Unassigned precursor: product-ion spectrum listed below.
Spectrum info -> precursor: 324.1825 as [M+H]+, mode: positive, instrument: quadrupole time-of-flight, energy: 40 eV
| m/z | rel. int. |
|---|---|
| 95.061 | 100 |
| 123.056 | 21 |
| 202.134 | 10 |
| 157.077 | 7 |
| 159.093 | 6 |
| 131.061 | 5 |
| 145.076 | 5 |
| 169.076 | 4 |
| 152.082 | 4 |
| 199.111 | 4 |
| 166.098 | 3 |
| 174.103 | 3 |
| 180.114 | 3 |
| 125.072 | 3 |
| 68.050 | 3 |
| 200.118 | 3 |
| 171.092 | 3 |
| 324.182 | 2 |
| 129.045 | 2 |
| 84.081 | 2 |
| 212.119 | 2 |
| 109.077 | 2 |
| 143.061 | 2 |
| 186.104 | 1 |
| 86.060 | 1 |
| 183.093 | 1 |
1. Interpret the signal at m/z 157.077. C10H9N2+
2. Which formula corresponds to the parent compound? C18H21N5O
3. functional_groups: amide; aniline nitrogen; nitrile; benzene ring; pyrazole
4. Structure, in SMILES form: c1cc(N2CCCN(C(=O)Cn3cc(C)cn3)CC2)ccc1C#N
